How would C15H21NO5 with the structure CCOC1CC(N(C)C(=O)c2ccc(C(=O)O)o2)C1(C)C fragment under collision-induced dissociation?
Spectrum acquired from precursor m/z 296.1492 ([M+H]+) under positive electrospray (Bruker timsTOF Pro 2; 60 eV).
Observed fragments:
77.0386 20 C6H5+
79.0545 53 C6H7+
81.0701 38 C6H9+
91.0546 27 C7H7+
95.0131 71 C5H3O2+
96.0814 9 C6H10N+
103.0546 5
104.0625 8
105.0698 7
111.0083 4 C5H3O3+
115.0544 9
117.0702 5
128.0623 5
139.0031 100 C6H3O4+
152.0339 5 C7H6NO3+
